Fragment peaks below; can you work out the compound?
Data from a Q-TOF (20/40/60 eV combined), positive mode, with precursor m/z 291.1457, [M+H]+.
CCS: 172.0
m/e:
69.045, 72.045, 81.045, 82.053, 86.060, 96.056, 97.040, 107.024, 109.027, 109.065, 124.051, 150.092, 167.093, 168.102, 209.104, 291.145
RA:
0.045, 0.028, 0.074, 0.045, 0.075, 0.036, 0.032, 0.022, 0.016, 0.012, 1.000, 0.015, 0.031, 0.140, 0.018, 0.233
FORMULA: C14H18N4O3
SMILES: Cc1ccc(C2COCCN2C(=O)Nc2cnn(C)c2)o1
